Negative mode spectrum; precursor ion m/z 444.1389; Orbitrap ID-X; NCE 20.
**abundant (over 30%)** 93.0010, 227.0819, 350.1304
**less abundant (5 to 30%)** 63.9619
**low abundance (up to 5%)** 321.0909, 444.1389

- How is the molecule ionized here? [M-H]-
- Formula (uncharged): C22H24FN3O4S
- Fragmentation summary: 350.1304 C20H17FN3O2-, 321.0909 C15H17N2O4S-, 227.0819 C13H11N2O2-, 93.0010 C2H5O2S-, 63.9619 O2S-
- Going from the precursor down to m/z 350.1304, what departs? C2H6O2S
- Molecular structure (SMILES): C1CCN(S(=O)(=O)CC)c2ccc(NC(=O)C3CC(=O)N(c4ccc(F)cc4)C3)cc21
